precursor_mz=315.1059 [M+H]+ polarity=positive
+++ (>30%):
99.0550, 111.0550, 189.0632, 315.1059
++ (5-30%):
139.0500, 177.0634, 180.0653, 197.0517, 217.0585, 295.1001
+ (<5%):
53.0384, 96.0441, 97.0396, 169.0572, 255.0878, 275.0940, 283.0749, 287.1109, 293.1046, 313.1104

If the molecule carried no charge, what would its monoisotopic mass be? 314.0991. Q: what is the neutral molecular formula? C13H13F3N4O2. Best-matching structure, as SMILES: Cc1cc(NC(=O)Cn2nc(C(F)(F)F)cc2C2CC2)no1. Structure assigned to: 2-[5-cyclopropyl-3-(trifluoromethyl)-1H-pyrazol-1-yl]-N-(5-methyl-3-isoxazolyl)acetamide. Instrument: Orbitrap ID-X. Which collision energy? NCE 20.
